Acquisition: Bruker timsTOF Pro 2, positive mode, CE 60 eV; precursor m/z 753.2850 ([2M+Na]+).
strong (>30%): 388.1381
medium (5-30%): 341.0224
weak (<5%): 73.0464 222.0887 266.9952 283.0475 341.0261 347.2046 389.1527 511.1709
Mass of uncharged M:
365.1488
Elemental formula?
C19H19N5O3
Structure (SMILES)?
O=C(Cc1ccc([N+](=O)[O-])cc1)N1CCCC(c2nnc3ccccn23)C1
What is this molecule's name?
2-(4-nitrophenyl)-1-(3-{[1,2,4]triazolo[4,3-a]pyridin-3-yl}piperidin-1-yl)ethan-1-one
